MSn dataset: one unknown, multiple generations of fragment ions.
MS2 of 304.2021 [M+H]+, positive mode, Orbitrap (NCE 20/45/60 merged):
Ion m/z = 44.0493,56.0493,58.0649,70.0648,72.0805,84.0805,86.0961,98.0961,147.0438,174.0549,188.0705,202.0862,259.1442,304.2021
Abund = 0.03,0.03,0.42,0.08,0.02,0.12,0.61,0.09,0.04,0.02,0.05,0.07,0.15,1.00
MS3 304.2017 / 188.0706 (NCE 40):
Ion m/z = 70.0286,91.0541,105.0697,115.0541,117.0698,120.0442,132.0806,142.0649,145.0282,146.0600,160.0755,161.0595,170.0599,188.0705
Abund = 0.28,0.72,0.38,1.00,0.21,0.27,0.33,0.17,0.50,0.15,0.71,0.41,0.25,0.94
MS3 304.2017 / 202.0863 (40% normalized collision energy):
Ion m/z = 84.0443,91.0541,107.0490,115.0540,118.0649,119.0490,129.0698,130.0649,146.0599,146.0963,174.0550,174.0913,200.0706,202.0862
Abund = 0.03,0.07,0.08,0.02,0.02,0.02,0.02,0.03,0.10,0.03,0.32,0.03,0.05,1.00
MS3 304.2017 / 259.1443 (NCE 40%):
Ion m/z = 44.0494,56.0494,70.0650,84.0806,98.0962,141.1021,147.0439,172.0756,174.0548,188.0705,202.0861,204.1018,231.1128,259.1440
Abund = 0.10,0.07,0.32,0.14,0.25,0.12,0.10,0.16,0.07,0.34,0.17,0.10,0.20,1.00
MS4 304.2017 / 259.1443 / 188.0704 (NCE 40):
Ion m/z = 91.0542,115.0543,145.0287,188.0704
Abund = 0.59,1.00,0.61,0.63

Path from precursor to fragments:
C17H26N3O2+, minus C6H16N2 gives C11H10NO2+
C17H26N3O2+, minus C5H14N2 gives C12H12NO2+
C17H26N3O2+, minus C2H7N gives C15H19N2O2+, minus C4H9N gives C11H10NO2+
Best-fit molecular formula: C17H25N3O2
Structure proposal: CN(C)CCCNCCCNc1cc(=O)oc2ccccc12
